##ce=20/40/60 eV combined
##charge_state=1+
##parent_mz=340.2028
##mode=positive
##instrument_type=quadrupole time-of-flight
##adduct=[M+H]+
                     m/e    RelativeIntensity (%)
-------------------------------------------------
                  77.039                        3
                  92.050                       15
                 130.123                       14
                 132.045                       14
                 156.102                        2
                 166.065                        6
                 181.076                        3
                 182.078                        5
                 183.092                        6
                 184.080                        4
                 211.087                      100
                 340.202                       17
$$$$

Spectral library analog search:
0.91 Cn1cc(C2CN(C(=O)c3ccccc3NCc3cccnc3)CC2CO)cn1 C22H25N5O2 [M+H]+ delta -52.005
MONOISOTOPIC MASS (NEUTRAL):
339.1947
Empirical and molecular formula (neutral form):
C20H25N3O2
Count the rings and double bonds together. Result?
10
SMILES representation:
COCC1CCCN(C(=O)c2ccccc2NCc2cccnc2)C1
